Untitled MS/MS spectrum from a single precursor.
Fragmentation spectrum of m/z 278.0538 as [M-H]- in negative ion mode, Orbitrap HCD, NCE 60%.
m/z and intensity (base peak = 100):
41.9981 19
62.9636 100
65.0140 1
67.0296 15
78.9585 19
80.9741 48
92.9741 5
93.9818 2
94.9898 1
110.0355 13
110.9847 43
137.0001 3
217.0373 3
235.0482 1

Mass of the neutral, [M-H]- basis: 278.0538 + 1.0073 = 279.0611 Da
Got 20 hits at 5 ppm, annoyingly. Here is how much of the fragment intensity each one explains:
C8H17ClF2NO3P +2.9 ppm, 88%
C8H14N3O6P -3.4 ppm, 100%
C9H14ClN3O5 -4.0 ppm, 100%
C7H13ClF3N3O3 +4.7 ppm, 88%
No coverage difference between C8H14N3O6P and C9H14ClN3O5 was observed; formula = C8H14N3O6P (-3.4 ppm, RDBE 4).
Major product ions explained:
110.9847 CH4O4P-, loss of C7H9N3O2
110.0355 C4H4N3O-, loss of C4H9O5P
92.9741 CH2O3P-, loss of C7H11N3O3
80.9741 H2O3P-, loss of C8H11N3O3
78.9585 O3P-, loss of C8H13N3O3; metaphosphate
67.0296 C3H3N2-, loss of C5H10NO6P
62.9636 O2P-, loss of C8H13N3O4
41.9981 CNO-, loss of C7H13N2O5P; cyanate
Annotated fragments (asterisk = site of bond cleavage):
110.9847 *OCP(=O)(O)O
110.0355 *n1ccc(N)nc1=O
92.9741 *CP(=O)(O)O
80.9741 *P(=O)(O)O
This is Cidofovir (C8H14N3O6P): Nc1ccn(CC(CO)OCP(=O)(O)O)c(=O)n1
So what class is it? Organoheterocyclic compounds > Diazines > Pyrimidines and pyrimidine derivatives
